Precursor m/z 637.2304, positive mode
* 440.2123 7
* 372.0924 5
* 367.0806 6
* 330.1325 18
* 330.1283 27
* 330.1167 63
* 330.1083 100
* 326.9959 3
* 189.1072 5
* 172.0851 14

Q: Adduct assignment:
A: [2M+Na]+
Q: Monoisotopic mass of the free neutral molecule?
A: 307.1208
Q: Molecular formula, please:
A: C19H17NO3
Q: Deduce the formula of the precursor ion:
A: C38H34N2NaO6+
Q: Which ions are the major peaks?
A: 330.1083 C19H17NNaO3+
Q: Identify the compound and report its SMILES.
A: COc1ccc(NC(=O)c2ccc(-c3ccccc3)o2)c(C)c1
Q: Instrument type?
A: Bruker timsTOF Pro 2
Q: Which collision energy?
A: 60 eV
Q: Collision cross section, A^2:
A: 264.2
